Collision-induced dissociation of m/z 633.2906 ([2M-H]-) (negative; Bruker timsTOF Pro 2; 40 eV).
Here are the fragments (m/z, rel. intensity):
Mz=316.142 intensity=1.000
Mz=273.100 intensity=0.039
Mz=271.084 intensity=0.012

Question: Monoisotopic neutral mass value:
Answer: 317.1488
Question: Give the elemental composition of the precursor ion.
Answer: C30H37N10O6-
Question: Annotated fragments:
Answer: 316.142 C15H18N5O3-; 273.100 C13H13N4O3-
Question: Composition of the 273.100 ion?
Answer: C13H13N4O3-
Question: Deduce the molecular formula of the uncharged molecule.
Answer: C15H19N5O3
Question: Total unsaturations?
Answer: 9
Question: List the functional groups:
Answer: amide, pyridine, piperidine
Question: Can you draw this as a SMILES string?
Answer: C1CCN(C(=O)c2cncc(O)c2)CC1c1nc(N(C)C)no1
